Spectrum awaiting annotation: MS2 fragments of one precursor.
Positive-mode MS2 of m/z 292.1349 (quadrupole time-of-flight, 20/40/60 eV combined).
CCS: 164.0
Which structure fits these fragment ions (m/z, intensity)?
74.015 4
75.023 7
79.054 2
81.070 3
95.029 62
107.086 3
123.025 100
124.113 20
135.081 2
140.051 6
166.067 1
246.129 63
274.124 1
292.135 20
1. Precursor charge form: [M+H]+
2. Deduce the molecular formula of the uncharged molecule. C16H18FNO3
3. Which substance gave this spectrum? 1-(3-fluorobenzoyl)-octahydro-1H-indole-2-carboxylic acid
4. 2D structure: O=C(O)C1CC2CCCCC2N1C(=O)c1cccc(F)c1
